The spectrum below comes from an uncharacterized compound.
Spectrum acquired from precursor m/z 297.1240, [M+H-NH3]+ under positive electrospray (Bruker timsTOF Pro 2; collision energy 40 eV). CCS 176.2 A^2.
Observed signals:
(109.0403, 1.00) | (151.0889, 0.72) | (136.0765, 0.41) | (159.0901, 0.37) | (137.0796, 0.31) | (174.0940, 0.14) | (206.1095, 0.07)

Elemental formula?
C17H19N3O3
Structure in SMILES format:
COC1CC(C(N)=O)N(C(=O)c2ccc(-c3ccccc3)[nH]2)C1
